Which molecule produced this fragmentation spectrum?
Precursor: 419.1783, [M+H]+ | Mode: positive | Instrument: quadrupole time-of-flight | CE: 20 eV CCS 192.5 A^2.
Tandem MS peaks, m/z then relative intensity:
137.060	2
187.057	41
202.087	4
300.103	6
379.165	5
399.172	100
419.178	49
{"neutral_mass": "418.1704", "precursor_ion": "C22H25F2N2O4+", "fragments": "399.172 C22H24FN2O4+, 379.165 C22H23N2O4+, 300.103 C17H15FNO3+, 202.087 C12H12NO2+, 187.057 C9H9F2O2+", "neutral_losses": "FH (hydrogen fluoride) to 399.172", "formula": "C22H24F2N2O4", "rdbe": "11", "groups": "amide, lactam, methoxy, benzene ring", "smiles": "c1cc(OC(F)F)c(OC)cc1CN(C)C(=O)c1ccc(CN2CCCC2=O)cc1", "name": "N-{[4-(difluoromethoxy)-3-methoxyphenyl]methyl}-N-methyl-4-[(2-oxopyrrolidin-1-yl)methyl]benzamide"}
